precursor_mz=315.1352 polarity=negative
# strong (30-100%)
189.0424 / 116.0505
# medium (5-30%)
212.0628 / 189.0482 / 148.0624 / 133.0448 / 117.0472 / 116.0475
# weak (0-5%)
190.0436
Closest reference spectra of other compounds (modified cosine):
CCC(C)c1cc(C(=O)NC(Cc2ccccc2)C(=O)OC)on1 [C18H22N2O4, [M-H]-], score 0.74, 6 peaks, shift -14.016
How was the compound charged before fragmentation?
[M-H]-
Formulas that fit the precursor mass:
C8H22FN6O4P (+0.2 ppm), C17H20N2O4 (+0.5 ppm), C14H21FN2O5 (-3.1 ppm); 47 CHNOPSFCl formulas within 10 ppm
Which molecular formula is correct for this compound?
C17H20N2O4
Rings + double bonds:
9
SMILES:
C(c1ccccc1)C(NC(=O)c1cc(C(C)C)no1)C(=O)OC
What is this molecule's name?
methyl 3-phenyl-2-{[3-(propan-2-yl)-1,2-oxazol-5-yl]formamido}propanoate
MS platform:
Bruker timsTOF Pro 2
Collision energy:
40 eV
Collision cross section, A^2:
184.2
